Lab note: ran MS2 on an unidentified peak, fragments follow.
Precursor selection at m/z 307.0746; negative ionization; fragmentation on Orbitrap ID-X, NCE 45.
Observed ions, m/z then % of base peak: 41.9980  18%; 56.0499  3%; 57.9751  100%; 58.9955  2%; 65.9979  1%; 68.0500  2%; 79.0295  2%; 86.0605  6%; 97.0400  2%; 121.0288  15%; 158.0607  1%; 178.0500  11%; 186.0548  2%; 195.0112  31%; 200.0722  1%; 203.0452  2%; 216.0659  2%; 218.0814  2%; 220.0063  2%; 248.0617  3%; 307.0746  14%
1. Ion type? [M-H]-
2. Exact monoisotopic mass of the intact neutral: 308.0831
3. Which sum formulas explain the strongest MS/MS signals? 178.0500 C9H8NO3-; 121.0288 C7H5O2-; 86.0605 C4H8NO-; 57.9751 CNS-; 41.9980 CNO-
4. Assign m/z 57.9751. CNS-
5. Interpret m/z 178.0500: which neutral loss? C5H7NOS
6. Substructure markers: 41.9980 = cyanate
7. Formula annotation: C14H16N2O4S
8. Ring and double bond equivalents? 8
9. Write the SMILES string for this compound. COC(=O)c1cccc(C(=O)NC(=S)N2CCOCC2)c1
10. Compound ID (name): methyl 3-[(morpholin-4-ylcarbonothioyl)carbamoyl]benzoate
